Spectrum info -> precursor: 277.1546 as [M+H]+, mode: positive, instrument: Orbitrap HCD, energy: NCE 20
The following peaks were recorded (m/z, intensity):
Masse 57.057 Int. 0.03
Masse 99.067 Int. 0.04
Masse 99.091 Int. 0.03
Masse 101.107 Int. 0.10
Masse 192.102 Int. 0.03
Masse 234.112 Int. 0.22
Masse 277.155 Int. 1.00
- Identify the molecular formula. C15H20N2O3
- Putative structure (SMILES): CC(=O)c1ccc(OCC(=O)N2CCN(C)CC2)cc1
